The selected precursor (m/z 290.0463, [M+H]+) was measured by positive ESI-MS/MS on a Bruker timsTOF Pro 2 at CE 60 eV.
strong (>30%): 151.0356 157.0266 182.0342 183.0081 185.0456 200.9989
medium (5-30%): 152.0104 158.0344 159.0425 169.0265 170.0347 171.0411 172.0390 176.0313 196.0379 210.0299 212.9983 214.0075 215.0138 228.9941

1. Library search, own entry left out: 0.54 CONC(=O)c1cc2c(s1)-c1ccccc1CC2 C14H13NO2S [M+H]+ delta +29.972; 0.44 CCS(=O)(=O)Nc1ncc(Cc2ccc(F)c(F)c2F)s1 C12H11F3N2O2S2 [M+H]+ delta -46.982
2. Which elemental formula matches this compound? C12H10F3NO2S
3. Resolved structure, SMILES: COc1nsc(CO)c1-c1cccc(C(F)(F)F)c1
4. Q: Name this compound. {3-methoxy-4-[3-(trifluoromethyl)phenyl]-1,2-thiazol-5-yl}methanol
